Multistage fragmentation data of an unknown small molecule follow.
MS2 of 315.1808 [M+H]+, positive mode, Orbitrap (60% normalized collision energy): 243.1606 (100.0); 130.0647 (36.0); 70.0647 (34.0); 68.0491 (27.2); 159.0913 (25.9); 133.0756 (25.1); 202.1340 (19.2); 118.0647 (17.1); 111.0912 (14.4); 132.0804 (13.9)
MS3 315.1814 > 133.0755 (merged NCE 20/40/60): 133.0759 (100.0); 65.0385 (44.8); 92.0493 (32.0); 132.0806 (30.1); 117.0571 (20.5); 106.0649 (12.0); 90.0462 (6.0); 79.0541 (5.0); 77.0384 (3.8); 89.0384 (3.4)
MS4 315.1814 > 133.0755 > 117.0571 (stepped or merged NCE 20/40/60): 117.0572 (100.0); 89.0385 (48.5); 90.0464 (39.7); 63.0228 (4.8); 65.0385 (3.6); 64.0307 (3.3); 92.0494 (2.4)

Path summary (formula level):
C17H23N4O2+ -(C9H14N2O2)-> C8H9N2+ -(H2N)-> C8H7N+
- Neutral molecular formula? C17H22N4O2
- Inferred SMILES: N1(c2cc(C)nn2-c2ccccc2)CCN(C(=O)OCC)CC1
